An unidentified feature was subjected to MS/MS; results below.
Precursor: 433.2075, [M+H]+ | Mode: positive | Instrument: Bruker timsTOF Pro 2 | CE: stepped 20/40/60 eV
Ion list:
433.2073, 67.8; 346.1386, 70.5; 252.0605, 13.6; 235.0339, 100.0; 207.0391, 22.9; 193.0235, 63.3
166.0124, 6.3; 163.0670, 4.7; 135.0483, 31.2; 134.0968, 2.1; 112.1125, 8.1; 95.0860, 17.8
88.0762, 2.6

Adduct [M+H]+ -> M = 433.2075 - 1.0073 = 432.2002 Da
Formula: C22H29FN4O2S, +1.6 ppm, RDBE 10 (one of 149 candidates at 10 ppm).
Working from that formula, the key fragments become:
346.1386 C18H21FN3OS+, loss of morpholine (C4H9NO)
235.0339 C11H8FN2OS+, loss of C11H22N2O
207.0391 C10H8FN2S+, loss of C12H22N2O2
193.0235 C9H6FN2S+, loss of C13H24N2O2
95.0860 C7H11+, loss of C15H19FN4O2S
The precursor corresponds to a C22H29FN4O2S species with structure O=C(CSc1ncc(-c2ccc(F)cc2)[nH]1)NCC1(N2CCOCC2)CCCCC1.
